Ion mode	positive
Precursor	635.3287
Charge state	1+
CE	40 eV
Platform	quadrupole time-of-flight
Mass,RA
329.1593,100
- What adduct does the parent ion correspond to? [2M+Na]+
- Neutral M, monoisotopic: 306.1692
- Identify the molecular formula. C15H22N4O3
- Major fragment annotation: 329.1593 C15H22N4NaO3+
